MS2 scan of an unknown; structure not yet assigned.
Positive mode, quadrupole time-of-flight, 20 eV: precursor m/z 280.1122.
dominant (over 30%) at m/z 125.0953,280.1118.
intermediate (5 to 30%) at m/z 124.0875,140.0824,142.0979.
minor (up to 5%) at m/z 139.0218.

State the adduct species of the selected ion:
[M+H]+
Mass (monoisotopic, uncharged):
279.1041
Ion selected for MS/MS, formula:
C13H18N3O2S+
Top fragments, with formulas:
124.0875 C6H10N3+
What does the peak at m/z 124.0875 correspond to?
C6H10N3+
Neutral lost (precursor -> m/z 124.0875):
C7H8O2S
Which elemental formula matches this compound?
C13H17N3O2S
Sum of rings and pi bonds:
7
Key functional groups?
benzene ring
Can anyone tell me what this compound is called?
3-ethyl-4-methyl-5-[(4-methylbenzenesulfonyl)methyl]-4H-1,2,4-triazole
2D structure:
CCc1nnc(CS(=O)(=O)c2ccc(C)cc2)n1C
